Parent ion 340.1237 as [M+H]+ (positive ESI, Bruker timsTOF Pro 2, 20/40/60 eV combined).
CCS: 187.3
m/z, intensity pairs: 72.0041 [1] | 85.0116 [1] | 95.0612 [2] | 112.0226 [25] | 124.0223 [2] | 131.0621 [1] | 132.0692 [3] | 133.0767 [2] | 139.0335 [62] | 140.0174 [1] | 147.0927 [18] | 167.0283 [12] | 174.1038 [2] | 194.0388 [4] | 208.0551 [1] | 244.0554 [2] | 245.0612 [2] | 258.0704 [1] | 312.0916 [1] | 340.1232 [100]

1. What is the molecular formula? C17H17N5OS
2. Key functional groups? pyrazole; thiazole; pyrimidine
3. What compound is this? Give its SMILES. Cc1csc(-c2cnc(C=Cc3c(C4CC4)cnn3C)[nH]c2=O)n1
